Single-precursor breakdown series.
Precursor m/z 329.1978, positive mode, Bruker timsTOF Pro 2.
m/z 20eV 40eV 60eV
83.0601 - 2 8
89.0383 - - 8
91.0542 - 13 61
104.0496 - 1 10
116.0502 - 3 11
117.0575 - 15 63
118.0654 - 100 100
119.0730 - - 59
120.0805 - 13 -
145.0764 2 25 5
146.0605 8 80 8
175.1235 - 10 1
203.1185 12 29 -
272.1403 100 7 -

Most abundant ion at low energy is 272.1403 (C15H18N3O2+); at high energy it is 118.0654 (C8H8N+).
- What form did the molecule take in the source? [M+H]+
- Assign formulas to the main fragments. 272.1403 C15H18N3O2+, 203.1185 C12H15N2O+, 175.1235 C11H15N2+, 146.0605 C9H8NO+, 145.0764 C9H9N2+, 120.0805 C8H10N+, 119.0730 C8H9N+, 118.0654 C8H8N+
- what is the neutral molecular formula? C18H24N4O2
- Library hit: 3-{[(3-butyl-1,2,4-oxadiazol-5-yl)methyl]amino}-N-cyclopropyl-4-methylbenzamide
- What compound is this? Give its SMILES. CCCCc1noc(CNc2cc(C(=O)NC3CC3)ccc2C)n1
